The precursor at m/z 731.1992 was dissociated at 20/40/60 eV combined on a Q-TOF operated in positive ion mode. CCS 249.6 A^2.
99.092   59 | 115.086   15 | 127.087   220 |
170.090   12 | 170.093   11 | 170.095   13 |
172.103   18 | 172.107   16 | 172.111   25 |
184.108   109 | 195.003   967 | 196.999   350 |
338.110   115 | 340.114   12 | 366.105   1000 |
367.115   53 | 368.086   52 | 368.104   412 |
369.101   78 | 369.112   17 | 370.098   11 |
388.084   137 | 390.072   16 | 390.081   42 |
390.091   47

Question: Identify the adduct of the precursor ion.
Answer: [2M+H]+
Question: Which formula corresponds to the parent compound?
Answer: C17H20ClN3O2S
Question: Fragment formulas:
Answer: 195.003 C10H8ClS+, 184.108 C8H14N3O2+, 127.087 C6H11N2O+, 99.092 C5H11N2+
Question: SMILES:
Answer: N(Cc1sc2ccc(Cl)cc2c1C)C(=O)CN1CCN(C)C(=O)C1
Question: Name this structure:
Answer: N-[(5-chloro-3-methyl-1-benzothiophen-2-yl)methyl]-2-(4-methyl-3-oxopiperazin-1-yl)acetamide
